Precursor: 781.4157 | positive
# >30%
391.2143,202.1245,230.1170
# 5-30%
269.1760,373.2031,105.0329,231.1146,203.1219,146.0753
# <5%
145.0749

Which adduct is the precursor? [2M+H]+. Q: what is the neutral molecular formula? C23H26N4O2. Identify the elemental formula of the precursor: C46H53N8O4+. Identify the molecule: 1-benzoyl-N-[2-(1H-indazol-6-yl)ethyl]-3-methylpiperidine-3-carboxamide. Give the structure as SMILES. CC1(C(=O)NCCc2ccc3cn[nH]c3c2)CCCN(C(=O)c2ccccc2)C1. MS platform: Bruker timsTOF Pro 2. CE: 60 eV. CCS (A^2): 266.4.
